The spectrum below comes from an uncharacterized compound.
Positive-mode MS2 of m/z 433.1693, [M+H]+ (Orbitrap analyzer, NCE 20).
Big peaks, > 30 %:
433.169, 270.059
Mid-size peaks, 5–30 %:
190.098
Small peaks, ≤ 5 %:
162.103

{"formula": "C24H24N4O2S", "rdbe": "15", "groups": "amide, benzene ring, pyridine, piperazine, thiophene", "name": "1-{5-BENZOYL-4H,5H,6H,7H-THIENO[3,2-C]PYRIDINE-2-CARBONYL}-4-(PYRIDIN-2-YL)PIPERAZINE", "smiles": "O=C(c1ccccc1)N1CCc2sc(C(=O)N3CCN(c4ccccn4)CC3)cc2C1"}
